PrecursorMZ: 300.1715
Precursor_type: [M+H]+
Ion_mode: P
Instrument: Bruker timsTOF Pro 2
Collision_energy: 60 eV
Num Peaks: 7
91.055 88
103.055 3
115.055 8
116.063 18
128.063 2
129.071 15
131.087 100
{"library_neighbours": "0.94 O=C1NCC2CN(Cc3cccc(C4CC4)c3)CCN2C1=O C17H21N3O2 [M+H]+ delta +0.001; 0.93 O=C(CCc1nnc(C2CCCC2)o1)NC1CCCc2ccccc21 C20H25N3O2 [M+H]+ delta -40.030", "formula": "C17H21N3O2", "fragments": "131.087 C10H11+, 129.071 C10H9+, 116.063 C9H8+, 115.055 C9H7+, 91.055 C7H7+", "smiles": "Cc1noc(C(C)NC(=O)CC2CCCc3ccccc32)n1", "name": "N-[1-(3-methyl-1,2,4-oxadiazol-5-yl)ethyl]-2-(1,2,3,4-tetrahydronaphthalen-1-yl)acetamide"}
